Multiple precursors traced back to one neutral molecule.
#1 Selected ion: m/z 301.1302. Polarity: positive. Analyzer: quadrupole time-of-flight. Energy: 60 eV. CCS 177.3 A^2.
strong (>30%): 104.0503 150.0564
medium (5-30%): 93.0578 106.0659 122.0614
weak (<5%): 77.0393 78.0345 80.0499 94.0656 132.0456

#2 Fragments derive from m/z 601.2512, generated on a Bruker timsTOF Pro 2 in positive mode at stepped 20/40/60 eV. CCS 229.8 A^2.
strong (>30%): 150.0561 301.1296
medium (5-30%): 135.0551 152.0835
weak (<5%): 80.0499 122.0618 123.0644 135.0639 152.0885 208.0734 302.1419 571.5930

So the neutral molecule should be 300.1229 from 301.1302 as [M+H]+; 300.1220 from 601.2512 as [2M+H]+.
What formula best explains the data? C15H16N4O3. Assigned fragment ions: from the [M+H]+ precursor, 150.0564 C8H8NO2+, 122.0614 C7H8NO+, 106.0659 C7H8N+, 104.0503 C7H6N+, 93.0578 C6H7N+. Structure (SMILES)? c1(C)nc(C)ncc1C(=O)NC(Cc1ccncc1)C(=O)O.
